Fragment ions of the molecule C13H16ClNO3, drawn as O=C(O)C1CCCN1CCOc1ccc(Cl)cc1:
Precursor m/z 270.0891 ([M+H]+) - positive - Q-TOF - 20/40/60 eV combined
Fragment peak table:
high:
224.084,270.090
mid:
70.066,82.066,91.055,96.081,97.089,142.087
low:
68.050,69.058,111.000,155.026
